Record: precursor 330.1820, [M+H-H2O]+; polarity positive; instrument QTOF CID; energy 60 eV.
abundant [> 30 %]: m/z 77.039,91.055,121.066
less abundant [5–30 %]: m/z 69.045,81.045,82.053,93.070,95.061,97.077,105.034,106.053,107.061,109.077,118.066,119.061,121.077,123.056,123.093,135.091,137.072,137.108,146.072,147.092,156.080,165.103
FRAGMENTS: 137.072 C7H9N2O+; 121.066 C8H9O+; 119.061 C7H7N2+; 109.077 C6H9N2+; 105.034 C7H5O+; 91.055 C7H7+; 81.045 C4H5N2+; 77.039 C6H5+
FORMULA: C18H25N3O4
SMILES: CN(C)C(=O)N1CCN(C(=O)c2cccc3c2OCCO3)C(C)(C)C1
